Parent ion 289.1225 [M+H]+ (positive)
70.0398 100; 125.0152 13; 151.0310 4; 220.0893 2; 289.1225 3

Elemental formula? C15H17ClN4. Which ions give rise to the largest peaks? 125.0152 C7H6Cl+; 70.0398 C2H4N3+. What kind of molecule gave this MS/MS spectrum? Benzene and substituted derivatives / Halobenzenes. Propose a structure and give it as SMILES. c1cc(Cl)ccc1C(C#N)(CCCC)Cn1cncn1. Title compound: Myclobutanil. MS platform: Orbitrap ID-X. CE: NCE 30.
